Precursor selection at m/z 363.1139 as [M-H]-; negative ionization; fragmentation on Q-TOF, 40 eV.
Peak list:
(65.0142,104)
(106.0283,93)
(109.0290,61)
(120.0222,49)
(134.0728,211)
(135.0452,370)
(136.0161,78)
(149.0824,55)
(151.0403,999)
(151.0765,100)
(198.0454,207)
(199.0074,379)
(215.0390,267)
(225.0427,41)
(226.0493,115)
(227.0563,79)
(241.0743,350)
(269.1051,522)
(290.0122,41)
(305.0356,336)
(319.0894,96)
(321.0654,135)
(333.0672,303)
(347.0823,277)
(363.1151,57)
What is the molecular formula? C16H20N4O4S. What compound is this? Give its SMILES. COc1cc(C)c(S(=O)(=O)Nc2nn(C(C)C)cc2C#N)cc1OC. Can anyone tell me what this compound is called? N-[4-cyano-1-(propan-2-yl)-1H-pyrazol-3-yl]-4,5-dimethoxy-2-methylbenzene-1-sulfonamide.
